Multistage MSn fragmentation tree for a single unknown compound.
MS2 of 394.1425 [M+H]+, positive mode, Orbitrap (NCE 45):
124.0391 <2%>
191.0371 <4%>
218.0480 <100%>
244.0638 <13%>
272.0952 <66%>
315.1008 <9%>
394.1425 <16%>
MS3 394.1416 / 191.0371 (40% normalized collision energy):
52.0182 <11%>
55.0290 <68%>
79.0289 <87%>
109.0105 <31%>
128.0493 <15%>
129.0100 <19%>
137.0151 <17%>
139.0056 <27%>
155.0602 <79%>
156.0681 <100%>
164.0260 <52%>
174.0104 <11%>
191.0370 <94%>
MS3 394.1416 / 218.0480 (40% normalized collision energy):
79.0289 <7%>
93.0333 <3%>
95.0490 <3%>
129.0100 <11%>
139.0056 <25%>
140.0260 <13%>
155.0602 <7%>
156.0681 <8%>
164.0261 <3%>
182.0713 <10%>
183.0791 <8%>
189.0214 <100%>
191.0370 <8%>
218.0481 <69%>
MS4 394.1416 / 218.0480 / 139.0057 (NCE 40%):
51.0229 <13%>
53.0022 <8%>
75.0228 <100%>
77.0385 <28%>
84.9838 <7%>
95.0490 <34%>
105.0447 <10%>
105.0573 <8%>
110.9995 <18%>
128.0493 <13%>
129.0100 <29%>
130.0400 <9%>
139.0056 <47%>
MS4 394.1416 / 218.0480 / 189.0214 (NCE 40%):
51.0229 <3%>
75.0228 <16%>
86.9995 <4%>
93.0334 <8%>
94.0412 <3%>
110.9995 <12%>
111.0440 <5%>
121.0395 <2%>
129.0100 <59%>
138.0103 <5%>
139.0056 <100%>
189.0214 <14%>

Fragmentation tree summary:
C21H21ClN5O+, minus C11H13N3O gives C10H8ClN2+
C21H21ClN5O+, minus C10H12N2O gives C11H9ClN3+, minus CH3N gives C10H6ClN2+
Which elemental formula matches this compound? C21H20ClN5O
Compound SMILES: O=C(NC1CCN(c2ccc(-c3ccccc3Cl)nn2)CC1)c1ccccn1
Identify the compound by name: N-{1-[6-(2-chlorophenyl)pyridazin-3-yl]piperidin-4-yl}pyridine-2-carboxamide
